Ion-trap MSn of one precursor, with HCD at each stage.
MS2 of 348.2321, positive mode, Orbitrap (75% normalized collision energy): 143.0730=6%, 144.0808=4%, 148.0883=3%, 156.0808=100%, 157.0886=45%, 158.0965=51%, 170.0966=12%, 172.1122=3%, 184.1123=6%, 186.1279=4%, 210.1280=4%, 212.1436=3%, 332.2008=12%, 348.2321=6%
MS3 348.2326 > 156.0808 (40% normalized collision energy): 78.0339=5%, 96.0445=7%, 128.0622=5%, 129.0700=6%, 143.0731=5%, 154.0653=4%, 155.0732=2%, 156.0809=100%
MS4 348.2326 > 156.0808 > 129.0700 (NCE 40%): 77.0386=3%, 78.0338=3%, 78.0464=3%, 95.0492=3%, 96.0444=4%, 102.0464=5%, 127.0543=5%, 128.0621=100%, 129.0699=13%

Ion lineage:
C24H30NO+ -(C13H20O)-> C11H10N+ -(CHN)-> C10H9+
adduct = [M+H]+
formula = C24H29NO
class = Lipids and lipid-like molecules > Steroids and steroid derivatives > Androstane steroids
smiles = CC12CCC(=O)C=C1CCC1C2CCC2(C)C(c3cccnc3)=CCC12
